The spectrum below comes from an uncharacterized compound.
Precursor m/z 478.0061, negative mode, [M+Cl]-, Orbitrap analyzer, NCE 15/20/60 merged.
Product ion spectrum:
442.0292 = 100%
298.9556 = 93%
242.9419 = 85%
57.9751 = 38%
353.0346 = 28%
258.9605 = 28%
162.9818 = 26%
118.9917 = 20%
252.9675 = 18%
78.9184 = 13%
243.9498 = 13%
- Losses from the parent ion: ClH (hydrogen chloride) to 442.0292
- Molecular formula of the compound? C20H15Cl2N5OS
- Annotation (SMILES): Nn1c(SCC(=O)Nc2ccc3ccccc3c2)nnc1-c1ccc(Cl)c(Cl)c1
